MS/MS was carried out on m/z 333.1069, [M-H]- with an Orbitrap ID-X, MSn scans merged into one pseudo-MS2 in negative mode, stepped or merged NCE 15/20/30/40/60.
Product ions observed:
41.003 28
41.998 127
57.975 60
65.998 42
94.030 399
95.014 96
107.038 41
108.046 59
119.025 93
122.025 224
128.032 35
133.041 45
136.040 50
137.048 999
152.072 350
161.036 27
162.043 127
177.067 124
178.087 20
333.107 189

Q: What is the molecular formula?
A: C17H19FN2O2S
Q: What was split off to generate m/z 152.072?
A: C9H8FNS
Q: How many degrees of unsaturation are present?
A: 9
Q: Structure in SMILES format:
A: COc1cc(NC(=S)NCCc2ccc(F)cc2)cc(OC)c1
